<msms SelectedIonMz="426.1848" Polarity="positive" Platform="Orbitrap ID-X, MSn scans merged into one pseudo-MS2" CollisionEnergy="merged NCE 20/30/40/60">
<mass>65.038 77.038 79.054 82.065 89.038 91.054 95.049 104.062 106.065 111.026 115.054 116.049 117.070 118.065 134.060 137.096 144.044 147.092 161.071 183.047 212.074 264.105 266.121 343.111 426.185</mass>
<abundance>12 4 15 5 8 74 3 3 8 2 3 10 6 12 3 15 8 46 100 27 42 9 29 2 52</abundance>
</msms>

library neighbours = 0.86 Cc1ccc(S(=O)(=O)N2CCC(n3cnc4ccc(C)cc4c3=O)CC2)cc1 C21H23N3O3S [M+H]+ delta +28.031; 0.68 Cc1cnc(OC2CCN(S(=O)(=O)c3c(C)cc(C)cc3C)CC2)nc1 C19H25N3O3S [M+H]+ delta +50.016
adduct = [M+H]+
neutral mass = 425.1773
formula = C23H27N3O3S
name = 8-METHYL-3-[1-(4-PROPYLBENZENESULFONYL)PIPERIDIN-4-YL]-3,4-DIHYDROQUINAZOLIN-4-ONE
smiles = C1CC(n2cnc3c(C)cccc3c2=O)CCN1S(=O)(=O)c1ccc(CCC)cc1
